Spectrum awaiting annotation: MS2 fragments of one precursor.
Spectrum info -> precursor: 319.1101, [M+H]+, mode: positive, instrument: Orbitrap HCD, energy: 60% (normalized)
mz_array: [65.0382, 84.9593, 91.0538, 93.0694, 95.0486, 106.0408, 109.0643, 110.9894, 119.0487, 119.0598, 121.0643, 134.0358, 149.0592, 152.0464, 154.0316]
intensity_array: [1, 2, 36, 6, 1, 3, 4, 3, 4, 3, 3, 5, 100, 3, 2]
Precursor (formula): C16H19N2O3S+. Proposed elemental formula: C16H18N2O3S. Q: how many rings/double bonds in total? 9. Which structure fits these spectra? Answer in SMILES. COc1c(C)cccc1C(=O)NCCNC(=O)c1cccs1.
